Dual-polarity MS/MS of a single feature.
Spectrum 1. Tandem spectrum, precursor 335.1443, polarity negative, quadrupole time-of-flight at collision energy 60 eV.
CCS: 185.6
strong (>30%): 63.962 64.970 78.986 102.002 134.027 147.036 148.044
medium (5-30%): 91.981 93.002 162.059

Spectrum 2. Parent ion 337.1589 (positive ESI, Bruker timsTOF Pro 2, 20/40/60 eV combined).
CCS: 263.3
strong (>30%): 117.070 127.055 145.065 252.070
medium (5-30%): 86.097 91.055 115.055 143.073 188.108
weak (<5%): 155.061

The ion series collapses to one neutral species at 336.1516 from 335.1443 as [M-H]-; 336.1516 from 337.1589 as [M+H]+.
Formula: C17H24N2O3S
Fragments: from the [M+H]+ precursor, 252.070 C12H14NO3S+, 145.065 C10H9O+, 127.055 C10H7+, 117.070 C9H9+, 115.055 C9H7+
Smiles: O=C(NCCS(=O)(=O)NCC1CCC1)C1CC1c1ccccc1
